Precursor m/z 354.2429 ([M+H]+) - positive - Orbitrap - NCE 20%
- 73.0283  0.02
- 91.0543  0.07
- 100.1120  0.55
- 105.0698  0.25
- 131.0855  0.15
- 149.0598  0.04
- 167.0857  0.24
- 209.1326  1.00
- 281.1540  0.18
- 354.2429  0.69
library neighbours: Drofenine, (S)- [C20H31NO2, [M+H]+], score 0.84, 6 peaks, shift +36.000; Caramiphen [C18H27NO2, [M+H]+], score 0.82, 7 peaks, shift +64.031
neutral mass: 353.2355
candidate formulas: C15H33ClFN5O (-0.4 ppm), C23H31NO2 (+0.4 ppm), C15H35N3O4S (+2.3 ppm), C20H32FNO3 (-2.8 ppm), C13H32FN7OS (-4.8 ppm); 13 CHNOPSFCl formulas within 5 ppm
formula: C23H31NO2
fragments: 281.1540 C19H21O2+, 209.1326 C16H17+, 167.0857 C13H11+, 131.0855 C10H11+, 100.1120 C6H14N+
name: proadifen
smiles: CCCC(C(=O)OCCN(CC)CC)(c1ccccc1)c1ccccc1
